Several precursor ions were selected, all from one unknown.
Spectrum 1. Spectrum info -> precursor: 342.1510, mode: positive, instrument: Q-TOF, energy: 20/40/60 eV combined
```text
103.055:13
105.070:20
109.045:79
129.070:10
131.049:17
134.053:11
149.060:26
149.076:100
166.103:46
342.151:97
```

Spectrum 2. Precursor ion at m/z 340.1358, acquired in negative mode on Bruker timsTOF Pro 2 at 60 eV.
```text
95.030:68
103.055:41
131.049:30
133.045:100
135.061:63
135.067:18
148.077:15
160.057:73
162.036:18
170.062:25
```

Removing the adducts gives 341.1437 from 342.1510 as [M+H]+, 341.1431 from 340.1358 as [M-H]-.
Molecular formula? C20H20FNO3
Interpreted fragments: from the [M-H]- precursor, 160.057 C10H7FN-; 135.061 C9H8F-; 133.045 C9H6F-; 103.055 C8H7-; 95.030 C6H4F-
Structural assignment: O=C(O)c1ccc(CCC(=O)N2CCCC2c2ccc(F)cc2)cc1
